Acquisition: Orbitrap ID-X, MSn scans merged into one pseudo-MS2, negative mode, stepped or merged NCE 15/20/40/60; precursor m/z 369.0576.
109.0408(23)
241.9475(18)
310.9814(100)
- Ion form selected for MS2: [M+Cl]-
- Formula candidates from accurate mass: C17H16ClFN2O2 (-0.7 ppm), C14H20Cl2F4 (+1.1 ppm), C10H15F5N4OS (-1.4 ppm), C18H20ClO2P (-2.2 ppm), C13H17F2N2O4P (-3.6 ppm); 42 CHNOPSFCl formulas within 5 ppm
- So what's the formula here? C17H16ClFN2O2
- Deduced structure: O=C(CCc1ccc(F)c(Cl)c1)N1CC(Oc2ccncc2)C1
